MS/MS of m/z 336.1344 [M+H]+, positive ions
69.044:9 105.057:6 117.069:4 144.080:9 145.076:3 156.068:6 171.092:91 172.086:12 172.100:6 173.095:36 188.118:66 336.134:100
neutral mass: 335.1270
formula: C19H17N3O3
precursor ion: C19H18N3O3+
fragments: 188.118 C11H14N3+; 173.095 C10H11N3+; 172.086 C10H10N3+; 171.092 C11H11N2+; 156.068 C10H8N2+; 145.076 C9H9N2+; 105.057 C7H7N+; 69.044 C3H5N2+
smiles: OC(=O)c1ccccc1C(=O)NC(C)c1ccc(-n2ccnc2)cc1
name: N-[1-(4-Imidazol-1-yl-phenyl)-ethyl]-phthalamic acid
instrument: Orbitrap ID-X
collision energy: stepped or merged NCE 20/30/60
